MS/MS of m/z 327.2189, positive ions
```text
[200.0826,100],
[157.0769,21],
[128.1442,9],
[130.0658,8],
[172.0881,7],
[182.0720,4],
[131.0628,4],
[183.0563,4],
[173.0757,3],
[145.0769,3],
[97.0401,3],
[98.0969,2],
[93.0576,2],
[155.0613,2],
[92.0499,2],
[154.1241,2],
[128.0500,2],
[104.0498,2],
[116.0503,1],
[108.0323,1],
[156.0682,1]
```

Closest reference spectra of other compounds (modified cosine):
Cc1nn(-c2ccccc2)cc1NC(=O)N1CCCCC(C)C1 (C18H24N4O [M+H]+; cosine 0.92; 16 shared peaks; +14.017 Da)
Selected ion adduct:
[M+H]+
Neutral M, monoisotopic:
326.2107
What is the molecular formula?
C19H26N4O
Putative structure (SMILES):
CCC1CCCN(C(=O)Nc2cn(-c3ccccc3)nc2C)CC1
Instrument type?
Bruker timsTOF Pro 2
Which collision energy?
40 eV
Collision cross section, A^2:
190.1
